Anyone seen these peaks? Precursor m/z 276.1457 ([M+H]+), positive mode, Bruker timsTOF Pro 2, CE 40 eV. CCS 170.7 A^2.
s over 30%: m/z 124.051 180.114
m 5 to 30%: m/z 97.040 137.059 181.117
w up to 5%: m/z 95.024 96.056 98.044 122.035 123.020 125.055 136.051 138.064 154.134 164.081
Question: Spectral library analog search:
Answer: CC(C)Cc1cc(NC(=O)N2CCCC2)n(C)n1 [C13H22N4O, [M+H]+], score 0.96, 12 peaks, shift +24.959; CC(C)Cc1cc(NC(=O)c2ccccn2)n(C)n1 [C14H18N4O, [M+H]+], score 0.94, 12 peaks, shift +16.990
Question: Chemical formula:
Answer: C13H17N5O2
Question: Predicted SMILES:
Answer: CC(C)Cc1cc(NC(=O)c2ccc(=O)[nH]n2)n(C)n1
Question: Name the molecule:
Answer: N-[1-methyl-3-(2-methylpropyl)-1H-pyrazol-5-yl]-6-oxo-1,6-dihydropyridazine-3-carboxamide
